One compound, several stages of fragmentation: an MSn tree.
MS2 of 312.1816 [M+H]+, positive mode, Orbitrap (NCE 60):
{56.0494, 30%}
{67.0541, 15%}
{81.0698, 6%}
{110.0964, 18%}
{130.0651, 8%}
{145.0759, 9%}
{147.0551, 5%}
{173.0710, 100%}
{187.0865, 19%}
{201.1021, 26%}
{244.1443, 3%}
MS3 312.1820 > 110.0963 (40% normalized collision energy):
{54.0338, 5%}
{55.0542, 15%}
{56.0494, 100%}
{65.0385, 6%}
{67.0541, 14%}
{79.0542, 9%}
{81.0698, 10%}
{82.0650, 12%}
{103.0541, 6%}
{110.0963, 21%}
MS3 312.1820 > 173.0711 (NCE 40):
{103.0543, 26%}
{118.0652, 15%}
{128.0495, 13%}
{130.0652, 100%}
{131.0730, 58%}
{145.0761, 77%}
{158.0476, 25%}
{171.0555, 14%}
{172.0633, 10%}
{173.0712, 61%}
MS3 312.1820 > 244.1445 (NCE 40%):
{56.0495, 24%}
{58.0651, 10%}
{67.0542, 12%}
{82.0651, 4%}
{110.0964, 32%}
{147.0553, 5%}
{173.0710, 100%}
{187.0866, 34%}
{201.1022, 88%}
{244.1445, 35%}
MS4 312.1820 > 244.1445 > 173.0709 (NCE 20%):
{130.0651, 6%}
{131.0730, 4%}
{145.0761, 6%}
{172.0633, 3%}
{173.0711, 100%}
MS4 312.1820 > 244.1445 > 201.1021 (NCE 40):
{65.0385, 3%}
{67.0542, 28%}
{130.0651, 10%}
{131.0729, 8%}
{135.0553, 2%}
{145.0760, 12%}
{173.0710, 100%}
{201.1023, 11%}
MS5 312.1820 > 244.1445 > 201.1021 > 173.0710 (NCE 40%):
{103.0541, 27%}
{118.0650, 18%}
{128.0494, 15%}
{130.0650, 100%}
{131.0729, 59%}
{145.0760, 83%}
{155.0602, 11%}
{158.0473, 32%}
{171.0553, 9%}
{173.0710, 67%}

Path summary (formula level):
C17H22N5O+ -(C10H10N4O)-> C7H12N+
C17H22N5O+ -(C7H13N3)-> C10H9N2O+
C17H22N5O+ -(C3H4N2)-> C14H18N3O+ -(C4H9N)-> C10H9N2O+
C17H22N5O+ -(C3H4N2)-> C14H18N3O+ -(C2H5N)-> C12H13N2O+ -(C2H4)-> C10H9N2O+
Formula: C17H21N5O
Smiles: C1CN(CCn2cccn2)CCC1n1c(=O)[nH]c2ccccc21
